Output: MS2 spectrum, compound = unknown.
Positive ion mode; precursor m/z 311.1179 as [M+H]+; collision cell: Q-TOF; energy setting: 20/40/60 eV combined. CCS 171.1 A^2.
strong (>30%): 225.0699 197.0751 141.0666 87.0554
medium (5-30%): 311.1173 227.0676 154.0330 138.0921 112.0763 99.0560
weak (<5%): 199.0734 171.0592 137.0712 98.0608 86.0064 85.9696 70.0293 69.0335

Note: [M+H]+ assumed; M = 311.1179 - 1.0073 = 310.1106 Da.
Accurate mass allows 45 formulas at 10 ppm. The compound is C13H18N4O3S (+2.1 ppm, 7 rings plus double bonds).
Can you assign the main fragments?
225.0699 C10H13N2O2S+, loss of C3H6N2O
197.0751 C9H13N2OS+, loss of C4H6N2O2
171.0592 C7H11N2OS+, loss of C6H8N2O2
154.0330 C7H8NOS+, loss of C6H11N3O2
141.0666 C6H9N2O2+, loss of C7H10N2OS
137.0712 C7H9N2O+, loss of C6H10N2O2S
99.0560 C4H7N2O+, loss of C9H12N2O2S
87.0554 C3H7N2O+, loss of C10H12N2O2S
Likely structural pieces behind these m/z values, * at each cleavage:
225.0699 *C(=O)C(C)Sc1nc(O)cc(CCC)n1
197.0751 *C(C)Sc1nc(O)cc(CCC)n1
171.0592 *Sc1nc(O)cc(CCC)n1
141.0666 *C(C)C(=O)N1CCNC1=O
Formula C13H18N4O3S - structure n1c(O)cc(CCC)nc1SC(C)C(=O)N1CCNC1=O.
